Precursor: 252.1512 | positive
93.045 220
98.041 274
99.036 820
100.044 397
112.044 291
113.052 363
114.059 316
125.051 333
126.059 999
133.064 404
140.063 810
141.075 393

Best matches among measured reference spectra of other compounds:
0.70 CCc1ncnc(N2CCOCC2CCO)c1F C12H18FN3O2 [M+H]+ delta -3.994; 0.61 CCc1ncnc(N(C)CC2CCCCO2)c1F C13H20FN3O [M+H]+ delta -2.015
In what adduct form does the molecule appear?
[M+H]+
Provide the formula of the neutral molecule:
C13H18FN3O
Output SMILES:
CCc1ncnc(N2CCOCC2C2CC2)c1F
Which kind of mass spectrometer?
Bruker timsTOF Pro 2
Collision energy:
60 eV
Collision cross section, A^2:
155.6
